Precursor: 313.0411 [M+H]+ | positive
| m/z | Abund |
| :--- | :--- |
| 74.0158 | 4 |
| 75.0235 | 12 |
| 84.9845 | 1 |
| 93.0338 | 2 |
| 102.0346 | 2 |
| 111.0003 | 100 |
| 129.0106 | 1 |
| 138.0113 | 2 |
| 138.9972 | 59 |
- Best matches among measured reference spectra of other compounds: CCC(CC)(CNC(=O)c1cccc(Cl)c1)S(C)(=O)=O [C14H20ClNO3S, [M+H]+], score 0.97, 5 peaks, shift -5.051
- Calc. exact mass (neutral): 312.0335
- Formulas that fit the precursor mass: C13H13ClN2O3S (+0.9 ppm), C7H8F3N6O3P (-3.0 ppm), C11H12N4O3S2 (-4.0 ppm), C6H13ClF3N4O3P (-8.9 ppm); 90 CHNOPSFCl formulas within 10 ppm
- Top-ranked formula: C13H13ClN2O3S
- Substructures: sulfone, benzene ring, aryl chloride
- SMILES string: CS(=O)(=O)C1(c2noc(-c3ccccc3Cl)n2)CCC1
- MS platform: Bruker timsTOF Pro 2
- Collision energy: 60 eV
- Collision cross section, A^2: 162.2
